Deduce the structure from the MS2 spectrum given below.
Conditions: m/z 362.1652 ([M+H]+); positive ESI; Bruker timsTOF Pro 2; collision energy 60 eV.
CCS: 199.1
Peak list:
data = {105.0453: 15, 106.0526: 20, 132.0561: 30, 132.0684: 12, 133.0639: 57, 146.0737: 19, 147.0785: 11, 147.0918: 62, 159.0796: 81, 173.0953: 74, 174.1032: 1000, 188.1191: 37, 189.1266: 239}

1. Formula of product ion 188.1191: C11H14N3+
2. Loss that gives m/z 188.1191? C6H10N2O2S
3. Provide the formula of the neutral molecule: C17H23N5O2S
4. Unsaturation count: 9
5. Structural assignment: CCCn1cnc(S(=O)(=O)Nc2ccc3[nH]c(C(C)(C)C)nc3c2)c1
